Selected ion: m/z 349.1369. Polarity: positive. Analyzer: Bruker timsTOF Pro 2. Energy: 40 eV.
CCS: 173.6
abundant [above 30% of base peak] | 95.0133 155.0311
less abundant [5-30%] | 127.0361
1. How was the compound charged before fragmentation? [M+H]+
2. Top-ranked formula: C18H18F2N2O3
3. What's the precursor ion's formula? C18H19F2N2O3+
4. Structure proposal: Cc1cc(C(=O)N2CCCN(C(=O)c3ccoc3)CC2)c(F)cc1F
